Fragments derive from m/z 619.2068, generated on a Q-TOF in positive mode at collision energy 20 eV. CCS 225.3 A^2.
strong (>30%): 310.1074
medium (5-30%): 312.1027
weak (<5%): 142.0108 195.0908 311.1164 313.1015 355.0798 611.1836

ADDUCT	[2M+H]+
FORMULA	C13H16ClN5O2
RDBE	8
SMILES	Cn1cc(Cl)cc1C(=O)N1CCC(O)(Cn2ccnn2)C1
